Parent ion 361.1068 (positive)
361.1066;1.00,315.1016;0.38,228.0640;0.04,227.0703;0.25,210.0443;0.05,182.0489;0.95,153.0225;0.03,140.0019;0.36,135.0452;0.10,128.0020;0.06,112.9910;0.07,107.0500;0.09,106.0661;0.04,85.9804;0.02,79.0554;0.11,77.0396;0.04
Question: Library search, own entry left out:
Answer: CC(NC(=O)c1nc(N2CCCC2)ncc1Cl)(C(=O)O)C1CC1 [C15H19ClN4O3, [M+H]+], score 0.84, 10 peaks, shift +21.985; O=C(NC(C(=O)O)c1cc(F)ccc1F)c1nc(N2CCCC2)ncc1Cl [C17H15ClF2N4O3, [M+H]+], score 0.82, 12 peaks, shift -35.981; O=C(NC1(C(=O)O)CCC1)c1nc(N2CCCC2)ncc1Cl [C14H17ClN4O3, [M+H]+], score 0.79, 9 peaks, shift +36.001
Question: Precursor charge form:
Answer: [M+H]+
Question: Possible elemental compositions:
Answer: C10H17ClN10OS (-0.2 ppm), C17H17ClN4O3 (+1.7 ppm), C11H18F6O6 (-3.4 ppm), C13H23F2O5PS (+6.5 ppm); 120 CHNOPSFCl formulas within 10 ppm
Question: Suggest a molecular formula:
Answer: C17H17ClN4O3
Question: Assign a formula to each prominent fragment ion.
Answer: 315.1016 C16H16ClN4O+; 182.0489 C8H9ClN3+; 140.0019 C5H3ClN3+
Question: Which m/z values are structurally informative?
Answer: 77.0396 = phenyl
Question: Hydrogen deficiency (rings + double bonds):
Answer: 11
Question: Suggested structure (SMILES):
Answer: O=C(NC(C(=O)O)c1ccccc1)c1nc(N2CCCC2)ncc1Cl
Question: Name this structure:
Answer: (2R)-2-{[5-chloro-2-(pyrrolidin-1-yl)pyrimidin-4-yl]formamido}-2-phenylacetic acid
Question: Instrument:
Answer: Bruker timsTOF Pro 2
Question: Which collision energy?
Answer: stepped 20/40/60 eV
Question: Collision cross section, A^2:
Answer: 186.2
